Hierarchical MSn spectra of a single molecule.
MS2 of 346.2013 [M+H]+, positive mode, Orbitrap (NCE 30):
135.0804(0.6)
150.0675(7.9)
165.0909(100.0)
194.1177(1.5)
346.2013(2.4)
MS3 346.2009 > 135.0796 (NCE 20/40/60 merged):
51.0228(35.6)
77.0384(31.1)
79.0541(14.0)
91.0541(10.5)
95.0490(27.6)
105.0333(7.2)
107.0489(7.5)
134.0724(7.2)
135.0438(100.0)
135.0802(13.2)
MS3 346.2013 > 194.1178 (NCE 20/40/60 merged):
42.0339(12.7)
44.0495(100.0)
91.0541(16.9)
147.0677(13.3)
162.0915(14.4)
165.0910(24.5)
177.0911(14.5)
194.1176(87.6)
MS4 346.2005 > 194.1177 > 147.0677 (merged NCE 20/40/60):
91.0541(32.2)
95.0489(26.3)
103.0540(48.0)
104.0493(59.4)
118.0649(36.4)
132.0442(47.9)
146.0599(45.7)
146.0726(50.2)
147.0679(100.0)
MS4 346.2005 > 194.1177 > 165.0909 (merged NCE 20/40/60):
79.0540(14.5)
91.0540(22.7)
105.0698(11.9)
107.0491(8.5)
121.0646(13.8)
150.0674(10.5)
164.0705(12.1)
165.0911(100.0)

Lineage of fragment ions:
C20H28NO4+ -(C11H17NO3)-> C9H11O+
C20H28NO4+ -(C9H12O2)-> C11H16NO2+ -(C2H7O)-> C9H9NO+
C20H28NO4+ -(C9H12O2)-> C11H16NO2+ -(CH3N)-> C10H13O2+
formula	C20H27NO4
class	Methoxybenzenes
smiles	COc1ccc(CCNCC(O)COc2cccc(C)c2)cc1OC
name	Bevantolol
